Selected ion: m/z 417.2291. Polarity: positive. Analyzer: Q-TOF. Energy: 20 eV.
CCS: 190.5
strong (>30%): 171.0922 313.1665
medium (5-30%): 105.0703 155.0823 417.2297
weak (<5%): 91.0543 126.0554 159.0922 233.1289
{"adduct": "[M+H]+", "neutral_mass": "416.2212", "candidate_formulas": "C25H28N4O2 (+1.4 ppm), C20H29ClN8 (+3.5 ppm), C19H32F4O5 (+7.8 ppm); 95 CHNOPSFCl formulas within 10 ppm", "formula": "C25H28N4O2", "smiles": "CC(c1ccccc1)N1CC(C(=O)N(C)Cc2cnn(Cc3ccccc3)c2)CC1=O"}
